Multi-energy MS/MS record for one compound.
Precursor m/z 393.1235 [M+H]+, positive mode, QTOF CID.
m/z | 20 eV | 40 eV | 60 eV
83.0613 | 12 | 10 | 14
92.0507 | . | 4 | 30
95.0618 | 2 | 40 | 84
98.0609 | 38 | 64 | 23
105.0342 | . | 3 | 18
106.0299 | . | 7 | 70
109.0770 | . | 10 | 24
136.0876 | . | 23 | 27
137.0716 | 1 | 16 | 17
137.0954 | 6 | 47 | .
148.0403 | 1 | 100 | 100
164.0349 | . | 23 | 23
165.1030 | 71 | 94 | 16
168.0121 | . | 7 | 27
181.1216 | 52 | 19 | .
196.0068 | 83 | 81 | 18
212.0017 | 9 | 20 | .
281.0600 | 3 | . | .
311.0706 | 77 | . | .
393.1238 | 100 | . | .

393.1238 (C17H21N4O5S+) dominates at low energy and 148.0403 (C8H6NO2+) at high energy.
1. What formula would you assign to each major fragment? 311.0706 C13H15N2O5S+, 212.0017 C8H6NO4S+, 196.0068 C8H6NO3S+, 168.0121 C7H6NO2S+, 165.1030 C9H13N2O+, 148.0403 C8H6NO2+, 137.0716 C7H9N2O+, 136.0876 C7H10N3+
2. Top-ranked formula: C17H20N4O5S
3. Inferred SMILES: Cn1cc(C2OCCCC2NS(=O)(=O)c2ccc3c(c2)NC(=O)CO3)cn1
